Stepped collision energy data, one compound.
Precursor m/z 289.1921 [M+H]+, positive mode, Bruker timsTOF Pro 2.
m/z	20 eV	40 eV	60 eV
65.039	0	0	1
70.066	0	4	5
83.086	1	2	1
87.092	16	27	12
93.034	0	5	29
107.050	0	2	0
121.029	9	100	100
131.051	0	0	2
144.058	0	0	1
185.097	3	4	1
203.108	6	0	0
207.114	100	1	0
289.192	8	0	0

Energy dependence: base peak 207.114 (C11H15N2O2+) at low CE -> 121.029 (C7H5O2+) at high CE.
1. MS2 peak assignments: 207.114 C11H15N2O2+; 121.029 C7H5O2+; 93.034 C6H5O+; 87.092 C4H11N2+
2. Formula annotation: C17H24N2O2
3. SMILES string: NC1CCN(C(=O)c2ccccc2OC2CCCCC2)C1
